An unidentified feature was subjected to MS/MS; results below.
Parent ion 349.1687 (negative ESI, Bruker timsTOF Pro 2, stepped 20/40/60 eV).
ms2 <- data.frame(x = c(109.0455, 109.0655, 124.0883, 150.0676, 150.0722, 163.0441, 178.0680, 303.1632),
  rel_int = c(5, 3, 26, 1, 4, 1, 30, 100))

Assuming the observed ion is [M+HCOO]-, M is 349.1687 - 44.9982 = 304.1705 Da.
Taking C16H21FN4O from the 18 candidates at 10 ppm (+1.8 ppm error, RDBE 8).
Main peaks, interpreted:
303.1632 C16H20FN4O-, loss of formic acid from the adduct (CH2O2)
178.0680 C10H9FNO-, loss of C7H13N3O2
150.0722 C9H9FN-, loss of C8H13N3O3
124.0883 C6H10N3-, loss of C11H12FNO3
109.0455 C7H6F-, loss of C10H16N4O3
Spectrum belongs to 3-(3-ethyl-1-methyl-1H-pyrazol-4-yl)-1-[(1R)-1-(3-fluoro-4-methylphenyl)ethyl]urea (C16H21FN4O); structure given as CCc1nn(C)cc1NC(=O)NC(C)c1ccc(C)c(F)c1.
